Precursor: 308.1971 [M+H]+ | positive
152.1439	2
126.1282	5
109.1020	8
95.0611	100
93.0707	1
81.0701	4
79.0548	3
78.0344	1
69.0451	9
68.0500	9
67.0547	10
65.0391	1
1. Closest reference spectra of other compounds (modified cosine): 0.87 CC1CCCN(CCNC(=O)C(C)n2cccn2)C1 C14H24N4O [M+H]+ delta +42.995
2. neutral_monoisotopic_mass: 307.1896
3. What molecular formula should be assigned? C16H25N3O3
4. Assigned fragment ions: 126.1282 C8H16N+, 109.1020 C8H13+, 95.0611 C5H7N2+, 81.0701 C6H9+, 69.0451 C3H5N2+, 68.0500 C4H6N+, 67.0547 C5H7+
5. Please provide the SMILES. CCC1CCC(NC(=O)C(C)n2cccn2)(C(=O)OC)CC1
6. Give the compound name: methyl 4-ethyl-1-[2-(1H-pyrazol-1-yl)propanamido]cyclohexane-1-carboxylate
7. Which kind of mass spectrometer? Bruker timsTOF Pro 2
8. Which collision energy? 60 eV
9. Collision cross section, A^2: 174.0
